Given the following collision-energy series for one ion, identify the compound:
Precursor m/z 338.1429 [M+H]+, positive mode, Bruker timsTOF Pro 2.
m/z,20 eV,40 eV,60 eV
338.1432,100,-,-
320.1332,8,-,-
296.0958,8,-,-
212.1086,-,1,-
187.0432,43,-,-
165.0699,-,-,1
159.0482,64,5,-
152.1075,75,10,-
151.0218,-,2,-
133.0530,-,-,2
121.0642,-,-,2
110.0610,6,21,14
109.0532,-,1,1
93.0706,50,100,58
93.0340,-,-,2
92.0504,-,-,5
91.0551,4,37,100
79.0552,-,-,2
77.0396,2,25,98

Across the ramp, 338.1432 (C17H24NO4S+) is the base peak at the low end and 91.0551 (C7H7+) at the high end.
Fragment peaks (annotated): 187.0432 C8H11O3S+; 159.0482 C7H11O2S+; 152.1075 C9H14NO+; 110.0610 C6H8NO+; 93.0706 C7H9+; 91.0551 C7H7+; 77.0396 C6H5+
Molecular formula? C17H23NO4S
Identify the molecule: 6,6-dioxo-N-(2-propoxyphenyl)-6lambda6-thiaspiro[2.5]octane-1-carboxamide
In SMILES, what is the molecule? c1ccc(OCCC)c(NC(=O)C2CC23CCS(=O)(=O)CC3)c1
